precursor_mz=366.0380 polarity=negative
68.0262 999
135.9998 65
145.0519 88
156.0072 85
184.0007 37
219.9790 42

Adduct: [M-H]-
Neutral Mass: 367.0448
Candidate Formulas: C15H9ClF3N5O (+1.4 ppm), C23H7F2NO2 (+2.2 ppm), C16H15FNO4PS (+2.5 ppm); 144 CHNOPSFCl formulas within 10 ppm
Formula: C15H9ClF3N5O
Groups: amide; benzene ring; pyridine; trifluoromethyl; aryl chloride
Smiles: O=C(Nc1ccc(Cl)c(C(F)(F)F)c1)c1ccnc(-n2cncn2)c1
Name: N-[4-chloro-3-(trifluoromethyl)phenyl]-2-(1H-1,2,4-triazol-1-yl)pyridine-4-carboxamide
Instrument: Bruker timsTOF Pro 2
Collision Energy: 60 eV
Ccs: 178.0
